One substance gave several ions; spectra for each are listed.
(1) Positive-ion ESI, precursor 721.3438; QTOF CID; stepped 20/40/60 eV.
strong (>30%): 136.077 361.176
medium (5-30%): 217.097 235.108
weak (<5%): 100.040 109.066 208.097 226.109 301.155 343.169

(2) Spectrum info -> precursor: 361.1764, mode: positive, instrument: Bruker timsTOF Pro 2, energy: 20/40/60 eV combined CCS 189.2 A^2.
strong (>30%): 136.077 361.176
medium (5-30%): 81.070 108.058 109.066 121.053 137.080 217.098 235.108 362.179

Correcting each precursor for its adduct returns 360.1683 from 721.3438 as [2M+H]+, 360.1691 from 361.1764 as [M+H]+.
{"formula": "C19H24N2O5", "fragments": "from the [2M+H]+ precursor, 361.176 C19H25N2O5+, 235.108 C12H15N2O3+, 226.109 C11H16NO4+, 217.097 C12H13N2O2+, 136.077 C8H10NO+", "smiles": "COc1ccc(N2CC(C(=O)NC3(CC(=O)O)CCCC3)CC2=O)cc1"}
